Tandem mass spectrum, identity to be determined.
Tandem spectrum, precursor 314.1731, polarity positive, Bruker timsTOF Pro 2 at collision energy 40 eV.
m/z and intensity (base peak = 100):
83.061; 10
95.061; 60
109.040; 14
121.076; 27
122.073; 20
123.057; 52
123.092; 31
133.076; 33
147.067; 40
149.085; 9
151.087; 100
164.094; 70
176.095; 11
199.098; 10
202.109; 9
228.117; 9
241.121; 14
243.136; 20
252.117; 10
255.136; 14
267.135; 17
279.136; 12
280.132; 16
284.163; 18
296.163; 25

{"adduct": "[M+H]+", "formula": "C15H19N7O", "smiles": "Cc1nc(NC2CCOC2c2ccnn2C)c2cnn(C)c2n1"}
